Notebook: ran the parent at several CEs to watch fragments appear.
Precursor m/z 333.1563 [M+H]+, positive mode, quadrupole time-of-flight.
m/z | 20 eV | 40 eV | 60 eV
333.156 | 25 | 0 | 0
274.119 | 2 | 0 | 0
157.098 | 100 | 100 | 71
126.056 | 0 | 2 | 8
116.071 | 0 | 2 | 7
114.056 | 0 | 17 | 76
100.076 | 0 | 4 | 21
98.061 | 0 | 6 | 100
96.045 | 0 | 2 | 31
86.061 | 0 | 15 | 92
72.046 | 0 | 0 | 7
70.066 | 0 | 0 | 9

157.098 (C7H13N2O2+) is most intense at low collision energy but is overtaken by 98.061 (C5H8NO+) at high collision energy.
1. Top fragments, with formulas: 157.098 C7H13N2O2+, 114.056 C5H8NO2+, 100.076 C5H10NO+, 98.061 C5H8NO+, 96.045 C5H6NO+, 86.061 C4H8NO+
2. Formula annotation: C16H20N4O4
3. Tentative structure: CNC(=O)C1CN(Cc2nnc(-c3ccccc3OC)o2)CCO1
